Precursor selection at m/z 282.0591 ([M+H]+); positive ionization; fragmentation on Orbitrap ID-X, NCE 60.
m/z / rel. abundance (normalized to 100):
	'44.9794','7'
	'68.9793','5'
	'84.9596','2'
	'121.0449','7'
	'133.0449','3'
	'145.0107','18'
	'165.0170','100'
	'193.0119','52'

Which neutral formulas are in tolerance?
C13H12FNO3S (-1.3 ppm), C7H11F4NO6 (-1.5 ppm), C16H11NO2S (+2.8 ppm), C6H15ClF2N3O3P (+3.8 ppm); 18 CHNOPSFCl formulas within 5 ppm
Composition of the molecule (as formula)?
C13H12FNO3S
What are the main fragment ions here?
193.0119 C10H6FOS+, 165.0170 C9H6FS+, 145.0107 C9H5S+
Annotated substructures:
carboxylic acid; amide; benzene ring; thiophene; aryl fluoride
Structure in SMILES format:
Cc1c(C(=O)NC(C)C(=O)O)sc2ccc(F)cc12
